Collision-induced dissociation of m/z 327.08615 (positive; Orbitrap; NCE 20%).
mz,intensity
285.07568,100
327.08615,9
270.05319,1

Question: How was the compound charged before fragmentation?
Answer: [M+H]+
Question: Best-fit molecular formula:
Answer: C18H14O6
Question: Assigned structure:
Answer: COc1c(OC(C)=O)cc(O)c2c(=O)cc(-c3ccccc3)oc12
Question: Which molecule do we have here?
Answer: 5-Hydroxy-7-acetoxy-8-methoxyflavone
